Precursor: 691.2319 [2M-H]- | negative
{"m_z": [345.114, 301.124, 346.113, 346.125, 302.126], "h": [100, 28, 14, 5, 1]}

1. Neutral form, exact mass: 346.1199
2. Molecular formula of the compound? C14H22N2O6S
3. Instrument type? Bruker timsTOF Pro 2
4. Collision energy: 40 eV
5. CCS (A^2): 244.6
